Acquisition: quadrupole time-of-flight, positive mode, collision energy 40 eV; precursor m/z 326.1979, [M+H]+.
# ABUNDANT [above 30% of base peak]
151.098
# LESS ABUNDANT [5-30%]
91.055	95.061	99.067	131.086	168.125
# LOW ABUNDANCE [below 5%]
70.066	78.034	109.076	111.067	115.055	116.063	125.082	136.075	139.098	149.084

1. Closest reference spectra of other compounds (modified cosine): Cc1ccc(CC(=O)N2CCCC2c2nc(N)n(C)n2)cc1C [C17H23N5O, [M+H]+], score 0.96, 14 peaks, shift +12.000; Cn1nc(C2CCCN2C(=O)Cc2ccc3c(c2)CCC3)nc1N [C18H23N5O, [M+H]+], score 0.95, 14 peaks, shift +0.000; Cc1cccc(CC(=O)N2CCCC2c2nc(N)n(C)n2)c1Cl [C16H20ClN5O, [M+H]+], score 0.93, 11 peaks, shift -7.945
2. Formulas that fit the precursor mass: C10H25ClFN9 (+0.2 ppm), C18H23N5O (+1.1 ppm), C12H28ClN5O3 (+7.9 ppm); 22 CHNOPSFCl formulas within 10 ppm
3. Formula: C18H23N5O
4. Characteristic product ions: 91.055 = benzyl/tropylium
5. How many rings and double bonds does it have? 10
6. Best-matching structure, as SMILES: Cn1nc(C2CCCN2C(=O)Cc2cccc(C3CC3)c2)nc1N
